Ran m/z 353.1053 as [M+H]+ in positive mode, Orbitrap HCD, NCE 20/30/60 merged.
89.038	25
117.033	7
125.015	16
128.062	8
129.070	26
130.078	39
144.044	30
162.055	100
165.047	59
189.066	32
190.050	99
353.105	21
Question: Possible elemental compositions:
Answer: C20H17ClN2O2 (+0.5 ppm), C15H22F2O3S2 (+0.5 ppm), C8H19F3N6O2S2 (+4.9 ppm); 55 CHNOPSFCl formulas within 5 ppm
Question: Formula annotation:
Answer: C20H17ClN2O2
Question: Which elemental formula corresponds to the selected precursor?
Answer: C20H18ClN2O2+
Question: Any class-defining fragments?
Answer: 125.015 = chlorobenzyl
Question: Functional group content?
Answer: amide, benzene ring, pyridine, aryl chloride
Question: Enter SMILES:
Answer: O=C(NC1CC(c2cccc(Cl)c2)C1)c1cc2ccccc2c(=O)[nH]1
